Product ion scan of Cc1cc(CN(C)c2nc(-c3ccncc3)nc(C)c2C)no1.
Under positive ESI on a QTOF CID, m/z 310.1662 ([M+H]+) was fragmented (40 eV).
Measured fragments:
96.045: 115 C5H6NO+
105.045: 286 C6H5N2+
184.087: 342 C11H10N3+
185.095: 466
199.110: 372
213.114: 1000 C12H13N4+
215.129: 245 C12H15N4+
227.130: 295 C13H15N4+
CCS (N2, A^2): 176.8
